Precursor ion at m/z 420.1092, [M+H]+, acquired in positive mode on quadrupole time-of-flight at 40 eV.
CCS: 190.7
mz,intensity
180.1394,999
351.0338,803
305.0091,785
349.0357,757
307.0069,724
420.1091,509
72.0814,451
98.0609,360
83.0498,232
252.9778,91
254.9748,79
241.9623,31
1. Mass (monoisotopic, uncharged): 419.1009
2. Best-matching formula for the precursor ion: C20H24BrFN3O+
3. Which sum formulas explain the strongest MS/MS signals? 349.0357 C16H15BrFN2O+; 305.0091 C14H11BrFN2+; 180.1394 C11H18NO+; 98.0609 C5H8NO+; 72.0814 C4H10N+
4. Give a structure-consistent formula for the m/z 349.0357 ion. C16H15BrFN2O+
5. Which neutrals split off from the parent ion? C4H9N (pyrrolidine) to 349.0357
6. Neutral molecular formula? C20H23BrFN3O
7. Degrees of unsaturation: 10
8. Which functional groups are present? amide; aniline nitrogen; benzene ring; pyridine; piperidine; pyrrolidine; aryl fluoride
9. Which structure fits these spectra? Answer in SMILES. O=C(CC1CCN(c2ccc3cc(Br)c(F)cc3n2)CC1)N1CCCC1
